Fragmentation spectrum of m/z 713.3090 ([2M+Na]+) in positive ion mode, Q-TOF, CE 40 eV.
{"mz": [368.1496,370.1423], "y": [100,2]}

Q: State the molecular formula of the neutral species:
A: C17H20FN5O2
